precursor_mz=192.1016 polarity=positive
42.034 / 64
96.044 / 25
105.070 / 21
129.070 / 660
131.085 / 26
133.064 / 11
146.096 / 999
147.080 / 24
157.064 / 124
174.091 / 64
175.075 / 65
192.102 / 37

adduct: [M+H]+
candidate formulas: C11H13NO2 (-1.6 ppm), C6H14ClN5 (+2.9 ppm)
formula: C11H13NO2
fragments: 175.075 C11H11O2+, 174.091 C11H12NO+, 157.064 C11H9O+, 146.096 C10H12N+, 129.070 C10H9+
smiles: NC1(C(=O)O)CC(c2ccccc2)C1
name: 1-amino-3-phenylcyclobutane-1-carboxylic acid
instrument: Orbitrap ID-X
collision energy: NCE 20%
